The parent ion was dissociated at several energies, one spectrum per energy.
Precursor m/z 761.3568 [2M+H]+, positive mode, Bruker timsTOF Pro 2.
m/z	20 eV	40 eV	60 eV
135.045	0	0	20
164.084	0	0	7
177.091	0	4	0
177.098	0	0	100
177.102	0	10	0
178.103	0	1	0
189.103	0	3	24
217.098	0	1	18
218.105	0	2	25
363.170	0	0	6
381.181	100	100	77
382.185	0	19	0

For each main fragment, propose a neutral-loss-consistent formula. 381.181 C22H25N2O4+; 218.105 C12H14N2O2+; 217.098 C12H13N2O2+; 189.103 C11H13N2O+; 135.045 C8H7O2+. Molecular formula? C22H24N2O4. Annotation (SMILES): CC1(C)Cc2cccc(OCC(=O)Nc3ccc4c(c3)CCCC(=O)N4)c2O1.
